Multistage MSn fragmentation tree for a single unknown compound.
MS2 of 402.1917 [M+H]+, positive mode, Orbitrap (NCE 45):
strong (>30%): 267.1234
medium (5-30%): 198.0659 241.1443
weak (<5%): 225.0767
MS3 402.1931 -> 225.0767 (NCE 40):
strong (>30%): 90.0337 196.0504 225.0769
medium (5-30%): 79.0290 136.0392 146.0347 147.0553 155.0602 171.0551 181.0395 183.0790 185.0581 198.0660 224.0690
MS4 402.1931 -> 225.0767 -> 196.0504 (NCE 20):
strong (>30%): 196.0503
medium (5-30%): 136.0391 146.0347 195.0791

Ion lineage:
C23H24N5O2+ -(C11H15NO)-> C12H9N4O+ -(CH3N)-> C11H6N3O+
Proposed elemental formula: C23H23N5O2. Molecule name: 3-(3-ACETYLPHENYL)-1-{3-[6-(PYRROLIDIN-1-YL)PYRIDAZIN-3-YL]PHENYL}UREA. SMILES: CC(=O)c1cccc(NC(=O)Nc2cccc(-c3ccc(N4CCCC4)nn3)c2)c1.
